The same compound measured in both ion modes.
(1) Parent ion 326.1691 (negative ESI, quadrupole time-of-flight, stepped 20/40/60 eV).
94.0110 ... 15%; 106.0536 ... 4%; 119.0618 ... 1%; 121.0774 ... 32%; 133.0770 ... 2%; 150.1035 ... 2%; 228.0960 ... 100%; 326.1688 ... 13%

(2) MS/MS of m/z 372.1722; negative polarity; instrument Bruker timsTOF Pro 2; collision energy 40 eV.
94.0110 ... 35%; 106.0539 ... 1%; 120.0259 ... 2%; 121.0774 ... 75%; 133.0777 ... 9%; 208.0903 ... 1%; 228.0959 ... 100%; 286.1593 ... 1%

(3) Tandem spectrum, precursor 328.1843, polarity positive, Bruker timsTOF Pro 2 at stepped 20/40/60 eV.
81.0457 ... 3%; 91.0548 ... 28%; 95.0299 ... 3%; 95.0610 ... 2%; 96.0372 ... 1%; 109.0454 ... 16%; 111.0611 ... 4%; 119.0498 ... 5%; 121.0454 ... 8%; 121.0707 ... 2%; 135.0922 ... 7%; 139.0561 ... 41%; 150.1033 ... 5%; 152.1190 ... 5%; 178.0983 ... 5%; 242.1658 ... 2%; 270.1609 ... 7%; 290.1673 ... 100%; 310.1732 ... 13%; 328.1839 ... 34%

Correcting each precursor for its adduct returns 327.1764 from 326.1691 as [M-H]-; 327.1740 from 372.1722 as [M+HCOO]-; 327.1770 from 328.1843 as [M+H]+.
formula: C16H23F2N3O2
fragments: from the [M-H]- precursor, 228.0960 C10H12F2N3O-, 121.0774 C7H9N2-, 106.0536 C6H6N2-, 94.0110 C2H2F2NO-
smiles: O=C(N1CCC(c2ccn[nH]2)CC1)C(F)(F)C1(O)CCCCC1
